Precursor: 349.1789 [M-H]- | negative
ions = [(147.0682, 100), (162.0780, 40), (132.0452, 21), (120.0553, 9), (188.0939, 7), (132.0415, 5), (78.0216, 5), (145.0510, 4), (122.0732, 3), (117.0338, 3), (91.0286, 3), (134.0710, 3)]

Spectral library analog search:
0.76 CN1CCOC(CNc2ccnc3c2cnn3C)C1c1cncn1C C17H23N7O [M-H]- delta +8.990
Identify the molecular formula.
C19H22N6O
Proposed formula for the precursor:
C19H21N6O-
Identify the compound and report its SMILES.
CCc1nnc2ccc(NC3CCN(C(=O)Cc4ccccc4)C3)nn12
Identified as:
1-[3-({3-ethyl-[1,2,4]triazolo[4,3-b]pyridazin-6-yl}amino)pyrrolidin-1-yl]-2-phenylethan-1-one
MS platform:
Bruker timsTOF Pro 2
Collision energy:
60 eV
CCS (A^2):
187.9
